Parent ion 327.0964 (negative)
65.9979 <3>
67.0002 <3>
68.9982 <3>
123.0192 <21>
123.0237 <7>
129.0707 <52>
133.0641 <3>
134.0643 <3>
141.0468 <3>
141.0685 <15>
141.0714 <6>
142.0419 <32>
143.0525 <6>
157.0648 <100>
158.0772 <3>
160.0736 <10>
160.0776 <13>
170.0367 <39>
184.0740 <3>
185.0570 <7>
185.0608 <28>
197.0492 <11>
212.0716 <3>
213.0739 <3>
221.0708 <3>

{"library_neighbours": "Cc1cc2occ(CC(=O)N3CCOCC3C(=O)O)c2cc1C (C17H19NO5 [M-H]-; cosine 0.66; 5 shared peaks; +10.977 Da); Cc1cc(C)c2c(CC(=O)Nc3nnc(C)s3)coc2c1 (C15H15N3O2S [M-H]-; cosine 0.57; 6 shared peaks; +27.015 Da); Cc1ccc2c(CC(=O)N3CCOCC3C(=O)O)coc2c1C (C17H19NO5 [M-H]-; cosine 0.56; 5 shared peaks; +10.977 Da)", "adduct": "[M-H]-", "neutral_mass": "328.1035", "formula": "C15H15F3N2O3", "rdbe": "8", "smiles": "Cc1onc(OC(F)F)c1NC(=O)CC(C)c1ccccc1F", "instrument": "Bruker timsTOF Pro 2", "collision_energy": "40 eV", "ccs": "170.3"}
